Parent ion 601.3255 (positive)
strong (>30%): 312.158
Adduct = [2M+Na]+
Formula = C17H23NO3
Precursor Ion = C34H46N2NaO6+
Instrument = Bruker timsTOF Pro 2
Collision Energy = 20 eV
Ccs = 253.9
